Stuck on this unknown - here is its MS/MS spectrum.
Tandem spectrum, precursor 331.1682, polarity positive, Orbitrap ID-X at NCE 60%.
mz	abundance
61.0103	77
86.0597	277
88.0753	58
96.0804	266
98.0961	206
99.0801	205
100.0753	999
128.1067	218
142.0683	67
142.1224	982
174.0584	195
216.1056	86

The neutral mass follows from [M+H]+ as 331.1682 - 1.0073 = 330.1609 Da.
Accurate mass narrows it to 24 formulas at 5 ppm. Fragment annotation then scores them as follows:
C15H26N2O4S -1.2 ppm, 100%
C16H19FN6O +1.5 ppm, 96%
C9H27N6O3PS +1.9 ppm, 98%
Tied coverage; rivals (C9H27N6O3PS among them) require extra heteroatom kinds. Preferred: C15H26N2O4S, -1.2 ppm, RDBE 4.
Key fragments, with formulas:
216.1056 C10H18NO2S+, loss of C5H9NO2
174.0584 C7H12NO2S+, loss of C8H15NO2
142.1224 C8H16NO+, loss of C7H11NO3S
128.1067 C7H14NO+, loss of C8H13NO3S
100.0753 C5H10NO+, loss of C10H17NO3S; methylene-morpholinium
99.0801 C6H11O+, loss of C9H16N2O3S
98.0961 C6H12N+, loss of C9H15NO4S
96.0804 C6H10N+, loss of C9H17NO4S
86.0597 C4H8NO+, loss of C11H19NO3S
Rough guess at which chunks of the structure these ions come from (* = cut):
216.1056 *CSCC(=O)N1CCC(C)C(OC)C1
174.0584 *CSCC(=O)N1CCOCC1
142.1224 *CC(=O)N1CCC(C)C(*)C1
128.1067 *N1CCC(C)C(OC)C1
It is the C15H26N2O4S compound drawn as COC1CN(C(=O)CSCC(=O)N2CCOCC2)CCC1C.
